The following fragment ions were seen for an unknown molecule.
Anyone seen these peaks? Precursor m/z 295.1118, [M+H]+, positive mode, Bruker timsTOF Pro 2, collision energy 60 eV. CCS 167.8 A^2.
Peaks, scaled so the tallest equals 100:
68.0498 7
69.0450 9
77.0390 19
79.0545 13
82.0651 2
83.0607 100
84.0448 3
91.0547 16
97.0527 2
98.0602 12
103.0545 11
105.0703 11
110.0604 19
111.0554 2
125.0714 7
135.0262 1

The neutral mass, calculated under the [M+H]+ assumption, is 295.1118 - 1.0073 = 294.1045 Da.
formula_candidates=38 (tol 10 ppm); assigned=C14H18N2O3S; error=+2.4 ppm; rdbe=7
Top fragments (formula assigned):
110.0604 C6H8NO+, loss of C8H11NO2S
105.0703 C8H9+, loss of C6H10N2O3S
98.0602 C5H8NO+, loss of C9H11NO2S
91.0547 C7H7+, loss of C7H12N2O3S; benzyl/tropylium
83.0607 C4H7N2+, loss of C10H12O3S
79.0545 C6H7+, loss of C8H12N2O3S
77.0390 C6H5+, loss of C8H14N2O3S; phenyl
Assign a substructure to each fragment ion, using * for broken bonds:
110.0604 *Cc1oc(C)nc1C
105.0703 *c1ccccc1CC
98.0602 *c1oc(C)nc1C
91.0547 *Cc1ccccc1*
What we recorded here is N-[(2,4-dimethyl-1,3-oxazol-5-yl)methyl]-2-ethylbenzene-1-sulfonamide, with formula C14H18N2O3S and SMILES CCc1ccccc1S(=O)(=O)NCc1oc(C)nc1C.
